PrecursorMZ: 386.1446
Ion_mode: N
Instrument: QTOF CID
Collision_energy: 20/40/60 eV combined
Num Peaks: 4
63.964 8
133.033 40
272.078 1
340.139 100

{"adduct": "[M+HCOO]-", "formula": "C17H24FNO3S", "precursor_ion": "C18H25FNO5S-", "fragments": "340.139 C17H23FNO3S-; 133.033 C5H9O2S-; 63.964 O2S-", "smiles": "CC(C)(NC(=O)CCS(=O)(=O)C1CCCC1)c1cccc(F)c1"}
